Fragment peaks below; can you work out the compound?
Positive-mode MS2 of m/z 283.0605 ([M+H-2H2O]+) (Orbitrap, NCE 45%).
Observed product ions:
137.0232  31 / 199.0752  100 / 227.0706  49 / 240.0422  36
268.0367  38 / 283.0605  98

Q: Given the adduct [M+H-2H2O]+, what is the neutral mass? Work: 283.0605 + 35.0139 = 318.0744 Da.
Tolerance 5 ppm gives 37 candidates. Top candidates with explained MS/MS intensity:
C16H14O7 +1.3 ppm, 100%
C14H16F2O4S +1.9 ppm, 100%
C11H15ClN4O5 +3.9 ppm, 100%
C10H15N4O6P +4.5 ppm, 100%
Tied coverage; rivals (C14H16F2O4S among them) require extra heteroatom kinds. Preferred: C16H14O7, +1.3 ppm, RDBE 10.
Here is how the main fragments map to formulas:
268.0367 C15H8O5+, loss of a methyl radical (CH3)
240.0422 C14H8O4+, loss of C2H3O
227.0706 C14H11O3+, loss of C2O2
199.0752 C13H11O2+, loss of C3O3
137.0232 C7H5O3+, loss of C9H6O2
Name: methyl 2-(2,6-dihydroxy-4-methylbenzoyl)-3,5-dihydroxybenzoate; Formula: C16H14O7; SMILES: Oc1cc(O)c(C(=O)c2c(O)cc(C)cc2O)c(C(=O)OC)c1
What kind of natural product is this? Polyketides / Aromatic polyketides
